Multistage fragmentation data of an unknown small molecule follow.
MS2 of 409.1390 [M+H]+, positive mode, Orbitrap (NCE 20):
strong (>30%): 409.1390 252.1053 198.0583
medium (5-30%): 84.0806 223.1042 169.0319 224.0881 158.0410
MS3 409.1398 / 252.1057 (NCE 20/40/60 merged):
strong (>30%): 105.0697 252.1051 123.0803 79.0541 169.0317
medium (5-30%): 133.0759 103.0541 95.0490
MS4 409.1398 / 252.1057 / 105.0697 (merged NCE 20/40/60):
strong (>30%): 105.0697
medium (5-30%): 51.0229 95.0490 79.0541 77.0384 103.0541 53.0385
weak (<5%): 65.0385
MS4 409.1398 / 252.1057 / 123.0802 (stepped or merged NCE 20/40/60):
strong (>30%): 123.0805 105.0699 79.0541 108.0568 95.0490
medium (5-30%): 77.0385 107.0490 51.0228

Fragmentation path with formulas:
C20H23F2N2O3S+, minus C7H5F2NO gives C13H18NO2S+, minus C5H9NO2S gives C8H9+
1. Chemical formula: C20H22F2N2O3S
2. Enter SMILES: Cc1ccc(C)c(S(=O)(=O)N2CCCC2CNC(=O)c2c(F)cccc2F)c1
